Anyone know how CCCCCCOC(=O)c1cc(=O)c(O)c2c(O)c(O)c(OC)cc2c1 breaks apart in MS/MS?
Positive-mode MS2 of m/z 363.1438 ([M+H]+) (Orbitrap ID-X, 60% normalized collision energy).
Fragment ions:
161.060:29[C10H9O2+] 177.055:38[C10H9O3+] 190.026:30[C10H6O4+] 205.050:66[C11H9O4+] 233.045:28[C12H9O5+] 236.032:100[C11H8O6+] 246.016:24[C12H6O6+] 279.050:90[C13H11O7+]
